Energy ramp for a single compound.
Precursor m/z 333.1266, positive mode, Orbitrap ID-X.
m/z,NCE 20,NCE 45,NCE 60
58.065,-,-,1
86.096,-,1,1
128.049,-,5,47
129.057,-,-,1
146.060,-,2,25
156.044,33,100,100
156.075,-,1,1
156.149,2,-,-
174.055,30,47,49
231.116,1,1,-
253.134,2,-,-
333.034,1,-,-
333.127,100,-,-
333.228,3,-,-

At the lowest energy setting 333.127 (C17H21N2O3S+) is the base peak; at the highest, 156.044 (C10H6NO+) is.
Which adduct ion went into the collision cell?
[M+H]+
Assign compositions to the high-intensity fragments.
156.044 C10H6NO+, 128.049 C9H6N+
Which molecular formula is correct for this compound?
C17H20N2O3S
What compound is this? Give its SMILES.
CS(=O)(=O)C1CCCN(C(=O)c2cccc3cccnc23)CC1
